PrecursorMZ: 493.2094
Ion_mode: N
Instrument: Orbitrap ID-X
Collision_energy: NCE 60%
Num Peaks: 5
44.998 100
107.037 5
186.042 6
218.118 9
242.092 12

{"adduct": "[M+HCOO]-", "neutral_mass": "448.2111", "formula": "C25H28N4O4", "precursor_ion": "C26H29N4O6-", "fragments": "218.118 C13H16NO2-", "rdbe": "14", "name": "1-[1-(4-METHOXYPHENYL)-6-OXO-1,6-DIHYDROPYRIDAZIN-3-YL]-N-[(3-METHOXYPHENYL)METHYL]PIPERIDINE-3-CARBOXAMIDE", "smiles": "c1cc(CNC(=O)C2CCCN(c3ccc(=O)n(-c4ccc(OC)cc4)n3)C2)cc(OC)c1"}
